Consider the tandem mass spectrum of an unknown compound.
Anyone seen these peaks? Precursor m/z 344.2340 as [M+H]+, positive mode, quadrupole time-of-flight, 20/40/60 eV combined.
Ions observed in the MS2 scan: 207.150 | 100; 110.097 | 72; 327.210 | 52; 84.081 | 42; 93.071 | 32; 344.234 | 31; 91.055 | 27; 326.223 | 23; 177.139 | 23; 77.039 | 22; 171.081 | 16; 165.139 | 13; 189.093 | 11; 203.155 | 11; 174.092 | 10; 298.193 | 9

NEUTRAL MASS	343.2260
FORMULA	C20H29N3O2
GROUPS	amide, methoxy, primary amine, aniline nitrogen, benzene ring, piperidine
SMILES	COc1cccc(NC2CCN(C(=O)C3(N)CC4(CCC4)C3)CC2)c1
